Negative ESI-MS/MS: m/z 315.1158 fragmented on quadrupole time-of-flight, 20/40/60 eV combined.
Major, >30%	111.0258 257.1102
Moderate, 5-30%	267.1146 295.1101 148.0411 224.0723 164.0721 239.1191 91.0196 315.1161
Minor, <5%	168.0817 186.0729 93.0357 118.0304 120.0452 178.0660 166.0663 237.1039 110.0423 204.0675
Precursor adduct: [M-H]-
Neutral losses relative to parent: FH (hydrogen fluoride) to 295.1101
Anyone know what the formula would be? C17H17FN2O3
Which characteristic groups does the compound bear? amide; benzene ring; aryl fluoride
Elucidated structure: CCNC(=O)c1cccc(NC(=O)COc2ccccc2F)c1
